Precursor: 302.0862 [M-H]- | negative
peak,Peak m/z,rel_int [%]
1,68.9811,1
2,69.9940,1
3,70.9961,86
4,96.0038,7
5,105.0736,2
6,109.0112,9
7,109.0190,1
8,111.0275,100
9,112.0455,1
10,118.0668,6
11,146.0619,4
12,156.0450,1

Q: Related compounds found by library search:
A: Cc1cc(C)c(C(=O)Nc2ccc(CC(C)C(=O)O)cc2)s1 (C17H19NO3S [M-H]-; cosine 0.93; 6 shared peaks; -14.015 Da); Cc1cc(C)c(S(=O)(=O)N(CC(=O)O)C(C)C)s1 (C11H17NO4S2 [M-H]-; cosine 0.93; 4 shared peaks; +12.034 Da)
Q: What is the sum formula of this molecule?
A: C16H17NO3S
Q: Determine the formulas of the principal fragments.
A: 146.0619 C9H8NO-, 118.0668 C8H8N-, 111.0275 C6H7S-, 109.0112 C6H5S-, 96.0038 C5H4S-
Q: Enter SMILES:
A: Cc1cc(C)c(C(=O)Nc2cccc(CCC(=O)O)c2)s1
Q: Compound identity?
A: 3-[3-(3,5-dimethylthiophene-2-amido)phenyl]propanoic acid
Q: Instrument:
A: Bruker timsTOF Pro 2
Q: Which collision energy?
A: 60 eV
Q: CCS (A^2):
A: 173.6
